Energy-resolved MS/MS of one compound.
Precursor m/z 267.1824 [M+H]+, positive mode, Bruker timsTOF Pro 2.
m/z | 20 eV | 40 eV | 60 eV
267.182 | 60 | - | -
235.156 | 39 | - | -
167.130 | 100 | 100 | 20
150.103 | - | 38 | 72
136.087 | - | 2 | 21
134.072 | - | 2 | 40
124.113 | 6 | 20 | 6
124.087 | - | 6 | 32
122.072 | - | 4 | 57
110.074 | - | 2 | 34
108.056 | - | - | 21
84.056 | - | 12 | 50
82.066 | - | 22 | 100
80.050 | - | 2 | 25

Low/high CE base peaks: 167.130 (C8H15N4+) / 82.066 (C5H8N+).
Q: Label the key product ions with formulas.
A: 235.156 C12H19N4O+; 167.130 C8H15N4+; 150.103 C8H12N3+; 136.087 C7H10N3+; 134.072 C7H8N3+; 124.113 C8H14N+; 124.087 C6H10N3+; 122.072 C6H8N3+
Q: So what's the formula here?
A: C13H22N4O2
Q: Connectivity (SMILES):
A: C(=O)(C(CC)OC)N1CCC(c2nncn2C)CC1
